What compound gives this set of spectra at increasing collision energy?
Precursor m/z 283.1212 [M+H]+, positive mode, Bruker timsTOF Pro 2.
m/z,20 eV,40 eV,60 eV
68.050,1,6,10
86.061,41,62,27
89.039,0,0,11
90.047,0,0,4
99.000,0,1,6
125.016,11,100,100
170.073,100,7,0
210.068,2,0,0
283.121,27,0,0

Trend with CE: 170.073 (C9H13ClN+) dominant early, 125.016 (C7H6Cl+) dominant late.
Fragments	170.073 C9H13ClN+; 125.016 C7H6Cl+; 89.039 C7H5+; 86.061 C4H8NO+
Formula	C14H19ClN2O2
Name	N-[(2-chlorophenyl)methyl]-N-ethyl-4-hydroxypyrrolidine-2-carboxamide
Smiles	CCN(Cc1ccccc1Cl)C(=O)C1CC(O)CN1
